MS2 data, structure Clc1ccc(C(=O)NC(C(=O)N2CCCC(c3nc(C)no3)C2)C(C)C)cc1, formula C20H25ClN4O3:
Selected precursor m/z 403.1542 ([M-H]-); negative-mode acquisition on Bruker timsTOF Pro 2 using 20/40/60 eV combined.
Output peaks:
96.0463:36[C5H6NO-] 111.0010:34[C6H4Cl-] 122.0494:65 137.0721:96[C7H9N2O-] 141.0670:48[C6H9N2O2-] 210.0200:24 210.0689:26[C11H13ClNO-] 235.0654:22[C12H12ClN2O-] 236.0482:42[C12H11ClNO2-] 253.0755:999[C12H14ClN2O2-] 279.0914:24[C14H16ClN2O2-] 403.1555:411[C20H24ClN4O3-]
CCS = 202.7
